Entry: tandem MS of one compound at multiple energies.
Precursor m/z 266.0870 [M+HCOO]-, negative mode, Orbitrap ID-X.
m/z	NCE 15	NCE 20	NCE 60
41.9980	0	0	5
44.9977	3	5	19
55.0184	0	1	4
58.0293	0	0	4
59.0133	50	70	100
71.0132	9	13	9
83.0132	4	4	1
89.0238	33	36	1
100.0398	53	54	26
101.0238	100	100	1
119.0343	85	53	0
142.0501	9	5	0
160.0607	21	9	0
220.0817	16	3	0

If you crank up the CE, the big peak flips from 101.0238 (C4H5O3-) to 59.0133 (C2H3O2-).
Major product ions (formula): 220.0817 C8H14NO6-; 160.0607 C6H10NO4-; 119.0343 C4H7O4-; 101.0238 C4H5O3-; 100.0398 C4H6NO2-; 89.0238 C3H5O3-; 71.0132 C3H3O2-; 59.0133 C2H3O2-
MolecularFormula: C8H15NO6
What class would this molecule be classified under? Organic oxygen compounds / Organooxygen compounds
Top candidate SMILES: CC(=O)NC(C=O)C(O)C(O)C(O)CO
